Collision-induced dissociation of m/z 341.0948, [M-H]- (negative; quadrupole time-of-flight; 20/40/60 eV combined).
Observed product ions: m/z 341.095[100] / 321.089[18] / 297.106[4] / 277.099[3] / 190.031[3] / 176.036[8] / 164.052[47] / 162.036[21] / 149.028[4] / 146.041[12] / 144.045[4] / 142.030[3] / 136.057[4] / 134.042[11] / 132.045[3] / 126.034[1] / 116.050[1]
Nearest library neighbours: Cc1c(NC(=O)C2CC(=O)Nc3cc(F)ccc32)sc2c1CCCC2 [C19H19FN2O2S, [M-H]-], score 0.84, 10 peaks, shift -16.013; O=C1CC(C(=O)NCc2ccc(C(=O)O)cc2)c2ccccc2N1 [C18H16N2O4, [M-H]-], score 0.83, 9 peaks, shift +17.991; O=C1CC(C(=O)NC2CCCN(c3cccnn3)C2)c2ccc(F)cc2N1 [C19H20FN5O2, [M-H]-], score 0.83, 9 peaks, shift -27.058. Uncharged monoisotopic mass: 342.1016. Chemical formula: C18H15FN2O4. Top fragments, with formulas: 321.089 C18H13N2O4-, 164.052 C9H7FNO-, 162.036 C9H5FNO-, 146.041 C9H5FN-, 134.042 C8H5FN-. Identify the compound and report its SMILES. O=C1CC(C(=O)NCc2cccc(C(=O)O)c2)c2ccc(F)cc2N1. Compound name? 3-{[(7-fluoro-2-oxo-1,2,3,4-tetrahydroquinolin-4-yl)formamido]methyl}benzoic acid.
